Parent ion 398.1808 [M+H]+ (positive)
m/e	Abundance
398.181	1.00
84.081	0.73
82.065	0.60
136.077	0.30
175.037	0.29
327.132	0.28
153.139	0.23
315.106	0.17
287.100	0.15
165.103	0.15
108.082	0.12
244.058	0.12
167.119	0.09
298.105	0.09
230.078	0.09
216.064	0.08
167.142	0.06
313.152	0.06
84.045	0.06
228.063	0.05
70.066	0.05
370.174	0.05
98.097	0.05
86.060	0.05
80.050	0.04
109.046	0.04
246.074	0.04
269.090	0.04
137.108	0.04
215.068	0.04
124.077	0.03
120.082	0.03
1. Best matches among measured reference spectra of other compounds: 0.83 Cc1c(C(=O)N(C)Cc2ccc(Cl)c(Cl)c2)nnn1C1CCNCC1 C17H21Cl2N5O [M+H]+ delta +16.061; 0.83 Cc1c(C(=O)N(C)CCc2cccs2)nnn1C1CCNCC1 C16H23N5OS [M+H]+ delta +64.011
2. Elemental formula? C18H22F3N5O2
3. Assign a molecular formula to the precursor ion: C18H23F3N5O2+
4. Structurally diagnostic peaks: 84.081 = tetrahydropyridinium (piperidine type)
5. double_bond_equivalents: 9
6. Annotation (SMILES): Cc1c(C(=O)N(C)Cc2cccc(OC(F)(F)F)c2)nnn1C1CCNCC1
7. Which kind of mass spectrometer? Bruker timsTOF Pro 2
8. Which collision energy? 20/40/60 eV combined
9. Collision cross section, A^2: 188.3
